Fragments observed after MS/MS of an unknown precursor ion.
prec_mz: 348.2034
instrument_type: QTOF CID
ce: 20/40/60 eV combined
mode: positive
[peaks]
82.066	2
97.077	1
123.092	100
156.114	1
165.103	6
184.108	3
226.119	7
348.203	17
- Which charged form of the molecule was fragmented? [M+H]+
- What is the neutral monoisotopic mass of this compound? 347.1957
- Major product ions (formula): 226.119 C10H16N3O3+, 165.103 C9H13N2O+, 123.092 C7H11N2+
- What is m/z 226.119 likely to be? C10H16N3O3+
- Determine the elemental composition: C17H25N5O3
- Proper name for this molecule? 3-(3,5-dimethyl-1H-pyrazol-4-yl)-1-{3-[(3-ethyl-1,2,4-oxadiazol-5-yl)methoxy]azetidin-1-yl}butan-1-one
- Assigned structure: CCc1noc(COC2CN(C(=O)CC(C)c3c(C)n[nH]c3C)C2)n1
